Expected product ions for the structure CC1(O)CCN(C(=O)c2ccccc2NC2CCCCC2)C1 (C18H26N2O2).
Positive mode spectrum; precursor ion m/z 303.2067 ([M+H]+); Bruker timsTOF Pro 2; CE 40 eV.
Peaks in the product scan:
118.0658/4 <C8H8N+>
120.0450/20 <C7H6NO+>
130.0659/2 <C9H8N+>
143.0735/3 <C10H9N+>
156.0813/20 <C11H10N+>
184.1127/100 <C13H14N+>
202.1234/17 <C13H16NO+>
Collision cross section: 172.8
